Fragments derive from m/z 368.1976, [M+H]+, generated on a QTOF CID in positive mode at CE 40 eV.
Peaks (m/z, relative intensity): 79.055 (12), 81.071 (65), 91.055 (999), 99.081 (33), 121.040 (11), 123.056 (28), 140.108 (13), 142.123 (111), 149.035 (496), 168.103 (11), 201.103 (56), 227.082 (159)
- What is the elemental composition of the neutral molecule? C21H25N3O3
- Functional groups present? urea; benzene ring; pyridine; morpholine
- Structure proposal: O=C(Nc1ccnc(OCc2ccccc2)c1)N1CCOC2(CCCC2)C1
- Putative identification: N-[2-(benzyloxy)pyridin-4-yl]-6-oxa-9-azaspiro[4.5]decane-9-carboxamide
